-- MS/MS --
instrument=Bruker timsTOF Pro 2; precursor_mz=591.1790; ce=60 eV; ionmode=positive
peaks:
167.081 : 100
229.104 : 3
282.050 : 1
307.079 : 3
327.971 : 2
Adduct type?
[2M+Na]+
Chemical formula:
C11H16N4O3S
Structural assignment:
CNC(=O)C1CN(C(=O)Nc2nc(C)cs2)CCO1
